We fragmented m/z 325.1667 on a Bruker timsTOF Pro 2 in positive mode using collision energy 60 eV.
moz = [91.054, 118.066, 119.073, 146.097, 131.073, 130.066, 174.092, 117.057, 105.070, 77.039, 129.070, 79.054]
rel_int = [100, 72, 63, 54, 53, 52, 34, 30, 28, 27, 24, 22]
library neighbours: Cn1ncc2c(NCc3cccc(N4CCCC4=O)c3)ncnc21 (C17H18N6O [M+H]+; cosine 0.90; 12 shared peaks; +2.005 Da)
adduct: [M+H]+
formula: C18H20N4O2
fragments: 174.092 C11H12NO+, 146.097 C10H12N+, 131.073 C9H9N+, 130.066 C9H8N+, 119.073 C8H9N+, 118.066 C8H8N+, 117.057 C8H7N+, 91.054 C7H7+
groups: amide, lactam, benzene ring, pyrazole
smiles: O=C(NCc1cccc(N2CCCC2=O)c1)c1cc(C2CC2)[nH]n1
